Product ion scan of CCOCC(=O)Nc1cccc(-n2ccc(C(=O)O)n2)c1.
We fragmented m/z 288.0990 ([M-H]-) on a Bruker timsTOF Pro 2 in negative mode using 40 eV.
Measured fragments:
#m/e	Abundance
107.060	80.6
108.056	5.3
117.044	24.2
130.053	9.9
131.061	13.2
156.057	17.7
157.043	9.0
157.065	8.9
158.071	100.0
184.051	26.5
193.098	7.7
CCS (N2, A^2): 191.2
